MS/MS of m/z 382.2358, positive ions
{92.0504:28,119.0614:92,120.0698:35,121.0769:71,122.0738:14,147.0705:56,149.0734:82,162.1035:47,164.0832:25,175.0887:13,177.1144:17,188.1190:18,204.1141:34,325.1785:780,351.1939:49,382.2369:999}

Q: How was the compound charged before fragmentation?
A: [M+H]+
Q: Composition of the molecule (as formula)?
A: C20H27N7O
Q: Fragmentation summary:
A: 325.1785 C17H21N6O+; 149.0734 C8H9N2O+; 119.0614 C7H7N2+
Q: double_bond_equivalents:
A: 11
Q: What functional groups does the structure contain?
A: amide; tertiary amine; pyridine; piperidine; piperazine; pyrimidine
Q: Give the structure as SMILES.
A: CN1CCN(c2cc(C(=O)N3CCCC(c4ccnc(N)n4)C3)ccn2)CC1
Q: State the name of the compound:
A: 4-{1-[2-(4-methylpiperazin-1-yl)pyridine-4-carbonyl]piperidin-3-yl}pyrimidin-2-amine
Q: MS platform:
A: Bruker timsTOF Pro 2
Q: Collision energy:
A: stepped 20/40/60 eV
Q: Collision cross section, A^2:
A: 188.8
